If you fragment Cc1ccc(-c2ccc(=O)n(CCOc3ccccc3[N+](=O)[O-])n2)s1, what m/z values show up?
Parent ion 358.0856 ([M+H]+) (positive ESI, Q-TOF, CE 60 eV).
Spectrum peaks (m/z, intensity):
157.077	100
148.022	70
150.038	59
80.051	32	C5H6N+
124.023	32
175.034	27	C9H7N2S+
189.012	26	C9H5N2OS+
97.011	22	C5H5S+
203.028	21	C10H7N2OS+
158.084	20
135.028	20
185.071	19	C11H9N2O+
123.014	18
138.038	18
130.066	17
80.014	16	C4H2NO+
